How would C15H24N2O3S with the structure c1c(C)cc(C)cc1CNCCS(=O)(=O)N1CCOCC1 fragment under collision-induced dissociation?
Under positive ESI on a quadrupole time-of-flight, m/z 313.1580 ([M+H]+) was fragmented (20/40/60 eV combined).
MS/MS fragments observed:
- +++ > 30 %: 119.086 [C9H11+]
- ++ 5–30 %: 91.055 [C7H7+]; 313.158 [C15H25N2O3S+]; 88.076 [C4H10NO+]
- + ≤ 5 %: 117.071 [C9H9+]; 103.055 [C8H7+]; 104.062 [C8H8+]; 77.039 [C6H5+]
